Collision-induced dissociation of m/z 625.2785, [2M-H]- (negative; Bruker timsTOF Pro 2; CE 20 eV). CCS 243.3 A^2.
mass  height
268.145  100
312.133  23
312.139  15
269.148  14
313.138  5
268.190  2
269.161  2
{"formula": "C17H19N3O3", "fragments": "312.133 C17H18N3O3-; 268.145 C16H18N3O-", "rdbe": "10", "name": "2-[4-(3-cyclopropyl-1-ethyl-1H-pyrazole-4-amido)phenyl]acetic acid", "smiles": "CCn1cc(C(=O)Nc2ccc(CC(=O)O)cc2)c(C2CC2)n1"}
